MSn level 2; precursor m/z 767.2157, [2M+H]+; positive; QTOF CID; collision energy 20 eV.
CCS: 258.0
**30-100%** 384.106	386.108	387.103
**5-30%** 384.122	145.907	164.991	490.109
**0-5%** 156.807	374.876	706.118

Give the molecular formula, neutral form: C20H18ClN3O3
